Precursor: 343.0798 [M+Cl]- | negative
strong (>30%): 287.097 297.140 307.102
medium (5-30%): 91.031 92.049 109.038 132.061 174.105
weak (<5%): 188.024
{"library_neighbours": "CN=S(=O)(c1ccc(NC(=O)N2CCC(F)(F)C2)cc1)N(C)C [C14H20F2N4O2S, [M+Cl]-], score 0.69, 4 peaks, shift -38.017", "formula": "C14H17FN4OS", "neutral_losses": "ClH (hydrogen chloride) to 307.102", "smiles": "O=C(NCC1CC(F)CN1Cc1nccs1)c1ccc[nH]1", "instrument": "Bruker timsTOF Pro 2", "collision_energy": "20/40/60 eV combined", "ccs": "179.3"}
